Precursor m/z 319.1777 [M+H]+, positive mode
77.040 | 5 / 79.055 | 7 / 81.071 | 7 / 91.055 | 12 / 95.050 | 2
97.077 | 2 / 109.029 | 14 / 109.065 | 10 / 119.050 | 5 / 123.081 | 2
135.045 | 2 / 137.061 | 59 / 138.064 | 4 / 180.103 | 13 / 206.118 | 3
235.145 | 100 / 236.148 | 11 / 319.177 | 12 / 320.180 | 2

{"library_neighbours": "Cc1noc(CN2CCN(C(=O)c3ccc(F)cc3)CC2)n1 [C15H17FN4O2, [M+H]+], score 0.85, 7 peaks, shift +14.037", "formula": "C16H22N4O3", "precursor_ion": "C16H23N4O3+", "smiles": "o1nc(CN2CCN(C(=O)c3occc3C(C)C)CC2)nc1C", "instrument": "Bruker timsTOF Pro 2", "collision_energy": "stepped 20/40/60 eV", "ccs": "182.6"}
